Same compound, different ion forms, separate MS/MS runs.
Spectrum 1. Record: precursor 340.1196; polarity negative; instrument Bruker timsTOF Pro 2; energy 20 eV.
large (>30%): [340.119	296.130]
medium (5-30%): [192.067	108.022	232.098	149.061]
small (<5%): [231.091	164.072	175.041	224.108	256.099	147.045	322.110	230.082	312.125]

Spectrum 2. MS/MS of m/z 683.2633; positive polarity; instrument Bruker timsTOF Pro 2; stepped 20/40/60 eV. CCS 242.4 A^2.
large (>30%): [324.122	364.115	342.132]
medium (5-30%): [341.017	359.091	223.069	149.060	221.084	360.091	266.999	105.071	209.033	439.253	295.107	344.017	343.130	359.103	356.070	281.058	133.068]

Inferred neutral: 341.1269 from 340.1196 as [M-H]-; 341.1280 from 683.2633 as [2M+H]+
Q: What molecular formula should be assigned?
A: C19H19NO5
Q: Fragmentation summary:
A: from the [M-H]- precursor, 296.130 C18H18NO3-, 232.098 C13H14NO3-, 192.067 C10H10NO3-, 149.061 C9H9O2-, 108.022 C6H4O2-
Q: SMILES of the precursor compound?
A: c1cc(CCNC(=O)C2Oc3ccccc3OC2C)cc(C(=O)O)c1
Q: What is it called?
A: 3-{2-[(3-methyl-2,3-dihydro-1,4-benzodioxin-2-yl)formamido]ethyl}benzoic acid
